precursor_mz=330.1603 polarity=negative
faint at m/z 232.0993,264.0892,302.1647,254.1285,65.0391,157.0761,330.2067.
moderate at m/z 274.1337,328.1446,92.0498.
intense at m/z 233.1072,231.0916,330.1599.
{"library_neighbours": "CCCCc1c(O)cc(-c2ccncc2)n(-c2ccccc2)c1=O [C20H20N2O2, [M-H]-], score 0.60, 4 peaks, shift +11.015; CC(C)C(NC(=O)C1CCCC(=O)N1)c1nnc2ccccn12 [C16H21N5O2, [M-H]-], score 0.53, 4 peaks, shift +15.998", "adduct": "[M-H]-", "candidate_formulas": "C21H21N3O (-2.7 ppm), C13H23ClFN7 (-3.5 ppm), C15H26ClF4N (-4.3 ppm), C14H26N3O4P (+4.5 ppm), C13H28ClF2N3S (+4.6 ppm); 18 CHNOPSFCl formulas within 5 ppm", "formula": "C21H21N3O", "fragments": "274.1337 C18H16N3-, 233.1072 C16H13N2-, 231.0916 C16H11N2-", "rdbe": "13", "smiles": "Cc1ccc2nc(C(=O)N3CCCC3)cc(Nc3ccccc3)c2c1", "instrument": "Orbitrap ID-X", "collision_energy": "NCE 60%"}
